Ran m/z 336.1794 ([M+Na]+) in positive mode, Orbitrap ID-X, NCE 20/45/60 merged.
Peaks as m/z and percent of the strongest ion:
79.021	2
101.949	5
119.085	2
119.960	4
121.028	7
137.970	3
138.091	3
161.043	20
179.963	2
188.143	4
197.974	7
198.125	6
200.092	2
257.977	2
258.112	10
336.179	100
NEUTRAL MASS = 313.1903
FORMULA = C17H23N5O
SMILES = Cc1ccc(C2CCN(C(=O)Nc3nc(C)n(C)n3)C2)c(C)c1
